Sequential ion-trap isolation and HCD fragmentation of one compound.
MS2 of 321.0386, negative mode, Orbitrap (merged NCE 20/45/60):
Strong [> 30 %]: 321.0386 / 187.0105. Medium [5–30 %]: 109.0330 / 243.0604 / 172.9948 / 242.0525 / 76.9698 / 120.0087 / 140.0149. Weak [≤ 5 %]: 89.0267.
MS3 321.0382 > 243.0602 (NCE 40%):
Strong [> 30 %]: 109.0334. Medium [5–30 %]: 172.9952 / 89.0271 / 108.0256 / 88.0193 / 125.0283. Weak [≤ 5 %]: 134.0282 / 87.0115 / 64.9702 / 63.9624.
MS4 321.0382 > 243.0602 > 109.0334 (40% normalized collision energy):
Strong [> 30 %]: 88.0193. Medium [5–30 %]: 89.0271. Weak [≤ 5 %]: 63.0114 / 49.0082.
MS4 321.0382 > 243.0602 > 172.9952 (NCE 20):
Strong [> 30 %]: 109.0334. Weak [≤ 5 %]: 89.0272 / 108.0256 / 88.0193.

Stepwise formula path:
C11H14FN2O4S2- -(CH2O2S)-> C10H12FN2O2S- -(C4H8N)-> C6H4FNO2S-
Which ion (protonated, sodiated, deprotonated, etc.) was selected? [M-H]-
Neutral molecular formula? C11H15FN2O4S2
Q: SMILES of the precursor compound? CS(=O)(=O)Nc1ccc(S(=O)(=O)N2CCCC2)c(F)c1
